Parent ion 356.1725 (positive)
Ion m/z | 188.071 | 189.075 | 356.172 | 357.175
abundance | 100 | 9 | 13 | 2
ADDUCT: [M+H]+
NEUTRAL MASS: 355.1644
CANDIDATE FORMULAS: C18H21N5O3 (+2.2 ppm), C14H25F3N3O2P (+4.4 ppm), C16H18FN9 (-4.8 ppm), C13H19F2N9O (-8.0 ppm), C12H26ClN5O5 (+8.4 ppm); 46 CHNOPSFCl formulas within 10 ppm
FORMULA: C18H21N5O3
PRECURSOR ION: C18H22N5O3+
SMILES: CN1C(=O)CCc2cc(C(=O)N3CCCCC3c3nc(=O)[nH][nH]3)ccc21
NAME: 1-methyl-6-[2-(5-oxo-2,5-dihydro-1H-1,2,4-triazol-3-yl)piperidine-1-carbonyl]-1,2,3,4-tetrahydroquinolin-2-one
INSTRUMENT: Bruker timsTOF Pro 2
COLLISION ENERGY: 20 eV
CCS: 189.1
